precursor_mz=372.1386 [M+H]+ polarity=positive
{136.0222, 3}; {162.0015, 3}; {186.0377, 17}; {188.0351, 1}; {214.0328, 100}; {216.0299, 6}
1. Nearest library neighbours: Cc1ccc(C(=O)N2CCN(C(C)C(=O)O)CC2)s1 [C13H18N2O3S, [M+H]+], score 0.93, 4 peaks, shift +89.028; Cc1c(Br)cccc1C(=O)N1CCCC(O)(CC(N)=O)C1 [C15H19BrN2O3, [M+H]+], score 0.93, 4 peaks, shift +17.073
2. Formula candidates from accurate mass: C13H20F3N3O6 (+2.4 ppm), C19H21N3O3S (+2.6 ppm), C14H25ClF2N3O2P (-7.5 ppm); 93 CHNOPSFCl formulas within 10 ppm
3. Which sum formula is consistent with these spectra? C19H21N3O3S
4. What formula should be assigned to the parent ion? C19H22N3O3S+
5. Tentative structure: c12ccccc1nc(-c1ccc(CNCCC(=O)N3CCOCC3)o1)s2
6. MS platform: Bruker timsTOF Pro 2
7. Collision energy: 40 eV
8. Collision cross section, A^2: 183.4
